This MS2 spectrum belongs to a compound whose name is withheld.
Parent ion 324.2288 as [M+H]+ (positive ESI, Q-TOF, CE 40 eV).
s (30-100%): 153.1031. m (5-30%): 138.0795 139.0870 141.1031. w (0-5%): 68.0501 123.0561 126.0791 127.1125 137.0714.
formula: C17H29N3O3
smiles: CCc1nn(C)c(OC)c1CNC(=O)C1CCCOC1C(C)C
